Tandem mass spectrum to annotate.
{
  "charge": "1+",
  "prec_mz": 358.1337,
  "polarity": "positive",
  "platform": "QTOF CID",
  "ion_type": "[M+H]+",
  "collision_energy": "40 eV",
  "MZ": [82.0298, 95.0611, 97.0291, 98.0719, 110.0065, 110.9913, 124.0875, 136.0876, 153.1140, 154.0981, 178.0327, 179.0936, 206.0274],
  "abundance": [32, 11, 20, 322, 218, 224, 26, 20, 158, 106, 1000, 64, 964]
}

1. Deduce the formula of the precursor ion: C17H20N5O2S+
2. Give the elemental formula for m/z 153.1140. C7H13N4+
3. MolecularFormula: C17H19N5O2S
4. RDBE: 11
5. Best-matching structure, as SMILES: Cc1nc(C)n(C2CN(C(=O)Cc3nc(-c4ccsc4)oc3C)C2)n1
